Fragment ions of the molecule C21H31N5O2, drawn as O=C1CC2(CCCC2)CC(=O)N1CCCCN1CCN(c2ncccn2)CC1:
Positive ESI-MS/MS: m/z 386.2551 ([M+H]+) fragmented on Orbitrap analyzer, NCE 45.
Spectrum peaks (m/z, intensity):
#mass	INTENSITY [%]
98.0964	3
109.1011	2
122.0712	100
148.0869	10
150.1026	12
152.1070	9
168.1020	6
180.1020	6
222.1489	11
265.1910	9
386.2552	6
